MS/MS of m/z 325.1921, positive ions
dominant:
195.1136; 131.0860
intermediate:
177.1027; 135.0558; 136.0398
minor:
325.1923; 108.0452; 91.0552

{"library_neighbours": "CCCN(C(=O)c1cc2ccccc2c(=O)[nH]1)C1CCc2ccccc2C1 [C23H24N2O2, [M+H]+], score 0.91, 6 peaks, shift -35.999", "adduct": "[M+H]+", "formula": "C20H24N2O2", "groups": "amide, benzene ring, pyridine", "smiles": "CCCN(C(=O)c1cc(C)cc(O)n1)C1CCc2ccccc2C1", "instrument": "Bruker timsTOF Pro 2", "collision_energy": "20 eV", "ccs": "178.0"}
